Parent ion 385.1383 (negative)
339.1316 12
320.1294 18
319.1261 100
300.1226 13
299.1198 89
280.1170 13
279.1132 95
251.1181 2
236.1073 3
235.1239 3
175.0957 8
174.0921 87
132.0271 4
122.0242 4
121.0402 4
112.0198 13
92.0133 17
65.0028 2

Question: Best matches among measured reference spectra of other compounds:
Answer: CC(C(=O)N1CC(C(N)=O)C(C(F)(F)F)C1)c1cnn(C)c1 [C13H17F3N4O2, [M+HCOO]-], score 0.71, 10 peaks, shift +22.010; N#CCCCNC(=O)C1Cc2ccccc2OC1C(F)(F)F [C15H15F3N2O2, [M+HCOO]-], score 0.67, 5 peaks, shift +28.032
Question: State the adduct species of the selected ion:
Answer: [M+HCOO]-
Question: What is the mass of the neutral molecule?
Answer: 340.1399
Question: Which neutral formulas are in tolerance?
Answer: C17H19F3N2O2 (+0.7 ppm), C14H26ClFN2O2S (+3.9 ppm), C12H20N8O2S (-8.5 ppm), C13H24O10 (+9.3 ppm); 62 CHNOPSFCl formulas within 10 ppm
Question: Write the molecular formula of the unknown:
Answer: C17H19F3N2O2
Question: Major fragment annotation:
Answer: 319.1261 C17H17F2N2O2-, 299.1198 C17H16FN2O2-, 279.1132 C17H15N2O2-, 174.0921 C11H12NO-, 92.0133 C5H2NO-
Question: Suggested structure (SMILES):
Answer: C(=O)(N1CC(C(N)=O)C(C(F)(F)F)C1)C1(Cc2ccccc2)CC1
Question: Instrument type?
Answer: Bruker timsTOF Pro 2
Question: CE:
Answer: stepped 20/40/60 eV
Question: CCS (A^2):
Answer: 192.8
